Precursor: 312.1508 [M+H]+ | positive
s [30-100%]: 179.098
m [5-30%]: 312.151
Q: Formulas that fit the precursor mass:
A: C18H18FN3O (+0.4 ppm), C10H20ClF2N7 (-0.5 ppm), C20H22ClN (-1.8 ppm), C9H21N5O7 (-1.8 ppm), C16H23FNO2P (-4.9 ppm); 14 CHNOPSFCl formulas within 5 ppm
Q: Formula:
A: C18H18FN3O
Q: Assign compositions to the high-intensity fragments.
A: 179.098 C10H12FN2+
Q: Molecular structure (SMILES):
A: C1(N(C(=O)Nc2cccc(C)c2)c2cccc(F)c2)=NCCC1
Q: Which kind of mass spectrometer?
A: Orbitrap ID-X
Q: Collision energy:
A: NCE 20
